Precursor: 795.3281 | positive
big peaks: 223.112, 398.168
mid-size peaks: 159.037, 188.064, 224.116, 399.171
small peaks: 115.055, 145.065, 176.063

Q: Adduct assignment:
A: [2M+H]+
Q: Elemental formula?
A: C22H21F2N3O2
Q: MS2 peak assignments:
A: 398.168 C22H22F2N3O2+; 159.037 C6H5F2N2O+
Q: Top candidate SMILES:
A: C(=O)(c1ccn(CC(F)F)n1)N1Cc2cc(OC)ccc2CC1c1ccccc1
Q: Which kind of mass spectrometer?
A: Bruker timsTOF Pro 2
Q: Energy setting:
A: 20/40/60 eV combined
Q: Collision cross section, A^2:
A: 278.7
